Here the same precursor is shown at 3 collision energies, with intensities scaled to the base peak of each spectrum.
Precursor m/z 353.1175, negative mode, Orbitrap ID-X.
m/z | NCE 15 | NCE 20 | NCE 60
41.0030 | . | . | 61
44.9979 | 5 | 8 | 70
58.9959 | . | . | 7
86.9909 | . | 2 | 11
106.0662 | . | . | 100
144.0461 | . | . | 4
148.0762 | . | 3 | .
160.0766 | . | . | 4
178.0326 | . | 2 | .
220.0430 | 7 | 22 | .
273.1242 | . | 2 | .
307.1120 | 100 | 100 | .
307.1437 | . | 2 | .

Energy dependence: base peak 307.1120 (C15H19N2O3S-) at low CE -> 106.0662 (C7H8N-) at high CE.
Selected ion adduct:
[M+HCOO]-
Formula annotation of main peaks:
307.1120 C15H19N2O3S-; 220.0430 C11H10NO2S-; 106.0662 C7H8N-; 86.9909 C3H3OS-; 41.0030 C2HO-
Best-fit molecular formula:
C15H20N2O3S
Which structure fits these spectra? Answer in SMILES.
Cc1ccc(NC(=O)CSCC(=O)N2CCOCC2)cc1
